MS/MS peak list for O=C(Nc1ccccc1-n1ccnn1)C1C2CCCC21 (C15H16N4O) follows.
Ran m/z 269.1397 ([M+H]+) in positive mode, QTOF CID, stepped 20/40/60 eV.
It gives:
strong (>30%): 79.055 81.070 109.065
medium (5-30%): 77.039 133.076 161.083 269.140
weak (<5%): 89.039 92.050 106.066 116.050 119.061 131.061 132.068 223.124
